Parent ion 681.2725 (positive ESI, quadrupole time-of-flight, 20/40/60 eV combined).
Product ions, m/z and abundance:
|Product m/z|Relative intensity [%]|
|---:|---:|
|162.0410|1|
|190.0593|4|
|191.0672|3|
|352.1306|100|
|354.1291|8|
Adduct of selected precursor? [2M+Na]+
Q: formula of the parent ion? C28H46N6NaO8S2+
Neutral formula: C14H23N3O4S
Functional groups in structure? amide, sulfonamide
Inferred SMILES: Cc1cc(NC(=O)CN(C)S(=O)(=O)CC2CCCCC2)no1
